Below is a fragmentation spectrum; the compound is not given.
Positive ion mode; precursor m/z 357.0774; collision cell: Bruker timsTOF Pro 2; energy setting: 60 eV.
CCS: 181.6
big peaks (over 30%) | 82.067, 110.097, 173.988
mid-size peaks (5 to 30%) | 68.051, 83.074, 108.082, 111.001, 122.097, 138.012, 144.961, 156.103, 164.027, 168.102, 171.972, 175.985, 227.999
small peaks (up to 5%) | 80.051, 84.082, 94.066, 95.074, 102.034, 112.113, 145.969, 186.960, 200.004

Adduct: [M+H]+
Neutral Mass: 356.0694
Precursor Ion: C16H19Cl2N2O3+
Fragments: 173.988 C7H6Cl2N+; 171.972 C7H4Cl2N+; 110.097 C7H12N+; 83.074 C5H9N+; 82.067 C5H8N+
Formula: C16H18Cl2N2O3
Rdbe: 8
Groups: carboxylic acid; lactam; tertiary amine; benzene ring; pyrrolidine; aryl chloride
Smiles: CC1(C(=O)O)CCN(C2CCN(c3ccc(Cl)cc3Cl)C2=O)C1
